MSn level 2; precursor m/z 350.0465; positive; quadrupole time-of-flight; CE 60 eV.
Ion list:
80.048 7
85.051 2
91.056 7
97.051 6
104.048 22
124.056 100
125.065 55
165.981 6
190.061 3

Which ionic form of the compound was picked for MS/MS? [M+H]+. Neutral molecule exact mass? 349.0396. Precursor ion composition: C14H12F4NO3S+. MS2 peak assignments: 124.056 C7H7FN+; 104.048 C7H6N+. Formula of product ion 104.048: C7H6N+. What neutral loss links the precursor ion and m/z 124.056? C7H5F3O3S. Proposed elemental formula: C14H11F4NO3S. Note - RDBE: 8. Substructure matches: aniline nitrogen, sulfonamide, benzene ring, trifluoromethyl, aryl fluoride. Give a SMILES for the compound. c1cc(OC(F)(F)F)ccc1S(=O)(=O)Nc1cc(C)ccc1F.
